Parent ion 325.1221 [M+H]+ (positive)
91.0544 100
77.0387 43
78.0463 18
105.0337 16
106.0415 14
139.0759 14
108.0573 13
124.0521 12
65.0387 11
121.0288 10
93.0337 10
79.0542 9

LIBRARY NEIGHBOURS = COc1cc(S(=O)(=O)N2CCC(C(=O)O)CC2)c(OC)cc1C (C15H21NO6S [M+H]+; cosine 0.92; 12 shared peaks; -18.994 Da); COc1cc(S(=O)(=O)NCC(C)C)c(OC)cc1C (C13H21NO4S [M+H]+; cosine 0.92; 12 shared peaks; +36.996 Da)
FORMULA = C15H20N2O4S
PRECURSOR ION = C15H21N2O4S+
FRAGMENTS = 105.0337 C7H5O+, 91.0544 C7H7+, 77.0387 C6H5+
DIAGNOSTIC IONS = 77.0387 = phenyl
GROUPS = methoxy; benzene ring; imidazole
SMILES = c1(C)cc(OC)c(S(=O)(=O)n2ccnc2C(C)C)cc1OC
NAME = 1-(2,5-dimethoxy-4-methylbenzenesulfonyl)-2-(propan-2-yl)-1H-imidazole
INSTRUMENT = Bruker timsTOF Pro 2
COLLISION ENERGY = 60 eV
CCS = 170.4
